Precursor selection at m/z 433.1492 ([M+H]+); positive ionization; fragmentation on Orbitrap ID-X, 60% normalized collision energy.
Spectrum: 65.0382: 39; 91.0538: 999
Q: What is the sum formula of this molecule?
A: C24H21FN4OS
Q: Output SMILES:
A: O=C(CSc1nnc(Cc2ccccc2)n1Cc1ccccc1)Nc1ccc(F)cc1
